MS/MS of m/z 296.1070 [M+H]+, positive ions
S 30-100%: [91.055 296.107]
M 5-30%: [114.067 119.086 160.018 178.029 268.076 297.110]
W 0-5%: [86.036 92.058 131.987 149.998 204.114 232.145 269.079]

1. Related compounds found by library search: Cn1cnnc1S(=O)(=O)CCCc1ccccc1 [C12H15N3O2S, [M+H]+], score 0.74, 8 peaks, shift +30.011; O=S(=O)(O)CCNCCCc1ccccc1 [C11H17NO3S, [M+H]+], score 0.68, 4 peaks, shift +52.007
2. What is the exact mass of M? 295.0991
3. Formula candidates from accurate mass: C10H18FN3O4S (-1.6 ppm), C13H17N3O3S (+2.2 ppm), C8H18ClN7OS (+5.1 ppm), C9H17N3O8 (-6.2 ppm), C13H14FN3O4 (+9.8 ppm); 34 CHNOPSFCl formulas within 10 ppm
4. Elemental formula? C13H17N3O3S
5. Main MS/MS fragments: 268.076 C11H14N3O3S+; 119.086 C9H11+; 91.055 C7H7+
6. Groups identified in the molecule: sulfone, benzene ring
7. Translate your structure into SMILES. CCn1c(O)nnc1S(=O)(=O)CCCc1ccccc1
8. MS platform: Bruker timsTOF Pro 2
9. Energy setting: 20 eV
10. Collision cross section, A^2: 161.6
